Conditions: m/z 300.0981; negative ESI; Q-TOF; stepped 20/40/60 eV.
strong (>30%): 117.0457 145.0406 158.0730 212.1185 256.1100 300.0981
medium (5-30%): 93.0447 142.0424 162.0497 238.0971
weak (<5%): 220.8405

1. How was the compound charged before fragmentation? [M-H]-
2. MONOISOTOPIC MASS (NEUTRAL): 301.1063
3. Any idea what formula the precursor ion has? C15H14N3O4-
4. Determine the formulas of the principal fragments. 256.1100 C14H14N3O2-, 238.0971 C14H12N3O-, 212.1185 C13H14N3-, 158.0730 C9H8N3-, 145.0406 C8H5N2O-, 142.0424 C8H4N3-, 117.0457 C7H5N2-
5. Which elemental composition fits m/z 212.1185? C13H14N3-
6. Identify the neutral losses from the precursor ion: CO2 (carbon dioxide) to 256.1100
7. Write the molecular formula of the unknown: C15H15N3O4
8. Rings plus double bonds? 10
9. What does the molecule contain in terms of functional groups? carboxylic acid, amide, pyridine, piperidine, pyrimidine
10. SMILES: O=C(O)C1CCCN(C(=O)c2cnc3ccccn3c2=O)C1
